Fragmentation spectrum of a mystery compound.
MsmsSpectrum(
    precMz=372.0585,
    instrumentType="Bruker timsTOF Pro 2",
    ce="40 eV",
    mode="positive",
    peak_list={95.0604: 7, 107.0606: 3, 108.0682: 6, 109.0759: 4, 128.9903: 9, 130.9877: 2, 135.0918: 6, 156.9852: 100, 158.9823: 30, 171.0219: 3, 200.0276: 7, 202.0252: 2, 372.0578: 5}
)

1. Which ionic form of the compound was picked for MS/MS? [M+H]+
2. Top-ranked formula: C15H15ClFN3O3S
3. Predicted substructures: amide, benzene ring, pyrazole, aryl fluoride, aryl chloride
4. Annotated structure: Cn1cc(C2CS(=O)(=O)CCN2C(=O)c2cc(F)cc(Cl)c2)cn1
